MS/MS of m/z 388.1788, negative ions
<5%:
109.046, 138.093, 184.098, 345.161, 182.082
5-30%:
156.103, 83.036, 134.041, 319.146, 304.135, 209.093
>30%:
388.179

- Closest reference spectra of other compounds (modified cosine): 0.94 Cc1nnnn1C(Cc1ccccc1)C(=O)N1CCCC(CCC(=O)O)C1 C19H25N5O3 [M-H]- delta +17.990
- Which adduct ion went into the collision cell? [M-H]-
- Elemental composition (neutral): C19H24FN5O3
- Annotate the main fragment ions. 304.135 C17H19FNO3-; 156.103 C8H14NO2-; 134.041 C8H5FN-; 109.046 C7H6F-; 83.036 C2H3N4-
- Annotated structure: Cc1nnnn1C(Cc1ccc(F)cc1)C(=O)N1CCCC(CCC(=O)O)C1
- Name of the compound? 3-{1-[3-(4-fluorophenyl)-2-(5-methyl-1H-1,2,3,4-tetrazol-1-yl)propanoyl]piperidin-3-yl}propanoic acid
- Instrument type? Bruker timsTOF Pro 2
- Collision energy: stepped 20/40/60 eV
- Collision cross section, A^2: 185.6
